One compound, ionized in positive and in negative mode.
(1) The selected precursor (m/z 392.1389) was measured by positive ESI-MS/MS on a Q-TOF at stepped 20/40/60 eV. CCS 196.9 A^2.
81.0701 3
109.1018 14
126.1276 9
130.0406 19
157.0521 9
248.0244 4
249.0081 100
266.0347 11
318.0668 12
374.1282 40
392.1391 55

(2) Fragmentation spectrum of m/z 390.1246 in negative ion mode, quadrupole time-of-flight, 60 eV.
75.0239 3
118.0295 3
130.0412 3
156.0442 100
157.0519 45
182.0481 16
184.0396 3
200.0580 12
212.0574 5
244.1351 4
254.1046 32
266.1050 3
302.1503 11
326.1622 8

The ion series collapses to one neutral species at 391.1316 from 392.1389 as [M+H]+, 391.1319 from 390.1246 as [M-H]-.
Question: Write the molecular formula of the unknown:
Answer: C17H21N5O4S
Question: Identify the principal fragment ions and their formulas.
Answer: from the [M+H]+ precursor, 374.1282 C17H20N5O3S+, 318.0668 C13H12N5O3S+, 249.0081 C9H5N4O3S+, 126.1276 C8H16N+, 109.1018 C8H13+
Question: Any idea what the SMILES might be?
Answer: CC1(C)CC(NC(=O)c2ccc3c(c2)S(=O)(=O)Nc2ncnn2-3)C(C)(C)O1
